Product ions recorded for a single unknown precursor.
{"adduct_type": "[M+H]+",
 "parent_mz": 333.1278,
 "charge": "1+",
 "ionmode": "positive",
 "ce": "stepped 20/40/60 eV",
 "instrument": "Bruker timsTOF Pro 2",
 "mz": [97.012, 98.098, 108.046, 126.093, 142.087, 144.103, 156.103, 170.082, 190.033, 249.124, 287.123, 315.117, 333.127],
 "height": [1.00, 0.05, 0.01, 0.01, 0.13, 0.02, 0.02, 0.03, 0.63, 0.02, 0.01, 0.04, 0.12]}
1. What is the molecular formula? C17H20N2O3S
2. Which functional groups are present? carboxylic acid; amide; piperidine; thiophene
3. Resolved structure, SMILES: c1ccc(C(=O)N2CCCC(C)(C(=O)O)C2)n1Cc1cccs1
